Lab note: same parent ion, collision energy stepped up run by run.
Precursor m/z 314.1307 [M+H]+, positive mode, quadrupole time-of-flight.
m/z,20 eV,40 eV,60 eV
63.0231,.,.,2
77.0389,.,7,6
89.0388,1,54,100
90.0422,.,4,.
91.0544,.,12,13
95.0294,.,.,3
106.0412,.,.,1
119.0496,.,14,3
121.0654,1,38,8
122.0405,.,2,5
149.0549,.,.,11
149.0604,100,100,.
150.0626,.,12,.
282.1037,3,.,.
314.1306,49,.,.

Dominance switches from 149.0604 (C9H9O2+) to 89.0388 (C7H5+) across the collision energy range.
1. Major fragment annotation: 149.0604 C9H9O2+; 119.0496 C8H7O+; 91.0544 C7H7+; 89.0388 C7H5+
2. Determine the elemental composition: C17H16FN3O2
3. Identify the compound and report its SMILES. COCc1cccc(C(=O)NCc2nc3cc(F)ccc3[nH]2)c1
